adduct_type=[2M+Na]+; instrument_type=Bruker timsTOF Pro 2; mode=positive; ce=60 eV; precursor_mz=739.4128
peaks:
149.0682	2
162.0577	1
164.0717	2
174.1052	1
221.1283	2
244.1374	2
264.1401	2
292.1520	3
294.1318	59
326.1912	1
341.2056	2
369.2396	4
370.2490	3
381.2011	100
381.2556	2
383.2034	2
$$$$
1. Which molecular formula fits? C18H26N6O2
2. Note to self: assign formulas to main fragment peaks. 381.2011 C18H26N6NaO2+; 294.1318 C14H17N5NaO+
3. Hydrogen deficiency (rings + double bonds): 9
4. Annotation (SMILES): CN(C)C(=O)CC1(O)CCCN(Cc2cn(Cc3cccnc3)nn2)C1
